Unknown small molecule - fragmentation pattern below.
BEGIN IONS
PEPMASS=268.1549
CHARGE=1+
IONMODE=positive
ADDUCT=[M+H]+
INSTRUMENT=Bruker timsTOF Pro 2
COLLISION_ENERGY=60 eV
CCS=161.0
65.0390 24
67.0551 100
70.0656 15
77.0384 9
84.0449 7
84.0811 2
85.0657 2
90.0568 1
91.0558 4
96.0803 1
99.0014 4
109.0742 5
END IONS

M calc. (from [M+H]+): 268.1549 - 1.0073 = 267.1476 Da
Mass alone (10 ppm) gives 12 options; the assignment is C14H21NO4, error +2.1 ppm, RDBE 5.
Identify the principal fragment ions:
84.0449 C4H6NO+, loss of C10H16O3
77.0384 C6H5+, loss of C8H17NO4
70.0656 C4H8N+, loss of C10H14O4
67.0551 C5H7+, loss of C9H15NO4
65.0390 C5H5+, loss of C9H17NO4
Parts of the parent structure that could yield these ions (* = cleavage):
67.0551 *C1CC=CC1
65.0390 *C1CC=CC1
These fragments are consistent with 3-[1-(cyclopent-3-en-1-yl)-N-(oxan-4-yl)formamido]propanoic acid, C14H21NO4 (O=C(O)CCN(C(=O)C1CC=CC1)C1CCOCC1).
